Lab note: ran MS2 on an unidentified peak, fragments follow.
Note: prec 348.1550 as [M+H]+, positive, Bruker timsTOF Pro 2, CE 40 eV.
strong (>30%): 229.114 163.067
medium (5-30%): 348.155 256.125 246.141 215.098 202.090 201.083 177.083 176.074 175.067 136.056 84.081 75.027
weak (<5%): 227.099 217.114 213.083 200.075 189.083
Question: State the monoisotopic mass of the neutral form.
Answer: 347.1468
Question: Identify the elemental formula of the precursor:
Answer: C18H23FN3OS+
Question: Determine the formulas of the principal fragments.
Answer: 256.125 C15H15FN3+; 246.141 C14H17FN3+; 229.114 C14H14FN2+; 215.098 C13H12FN2+; 177.083 C10H10FN2+; 163.067 C9H8FN2+; 84.081 C5H10N+; 75.027 C3H7S+
Question: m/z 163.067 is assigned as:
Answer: C9H8FN2+
Question: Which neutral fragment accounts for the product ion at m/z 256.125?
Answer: C3H8OS
Question: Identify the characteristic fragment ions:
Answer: 84.081 = tetrahydropyridinium (piperidine type)
Question: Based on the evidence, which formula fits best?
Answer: C18H22FN3OS
Question: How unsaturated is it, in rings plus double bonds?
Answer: 9
Question: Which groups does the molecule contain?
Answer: amide, thioether, benzene ring, piperidine, imidazole, aryl fluoride
Question: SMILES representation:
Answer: C1CCCC(c2ncc(-c3cccc(F)c3)[nH]2)N1C(=O)C(C)SC
